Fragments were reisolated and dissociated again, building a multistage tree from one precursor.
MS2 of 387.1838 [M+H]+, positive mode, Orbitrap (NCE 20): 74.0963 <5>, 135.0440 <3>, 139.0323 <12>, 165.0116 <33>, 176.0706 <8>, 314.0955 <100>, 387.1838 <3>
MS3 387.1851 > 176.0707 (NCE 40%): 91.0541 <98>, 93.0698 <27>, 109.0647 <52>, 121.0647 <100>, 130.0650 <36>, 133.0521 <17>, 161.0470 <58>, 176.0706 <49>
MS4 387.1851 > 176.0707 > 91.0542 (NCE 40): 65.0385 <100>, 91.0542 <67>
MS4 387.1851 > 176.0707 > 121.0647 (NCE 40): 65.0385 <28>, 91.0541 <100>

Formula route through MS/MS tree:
C20H27N4O2S+ -(C10H17N3S)-> C10H10NO2+ -(C3H3NO2)-> C7H7+
C20H27N4O2S+ -(C10H17N3S)-> C10H10NO2+ -(C2HNO)-> C8H9O+
FORMULA	C20H26N4O2S
SMILES	CCN(CC)C(CNC(=O)c1sc2nccn2c1C)c1cccc(OC)c1
NAME	N-[2-(diethylamino)-2-(3-methoxyphenyl)ethyl]-3-methylimidazo[2,1-b][1,3]thiazole-2-carboxamide
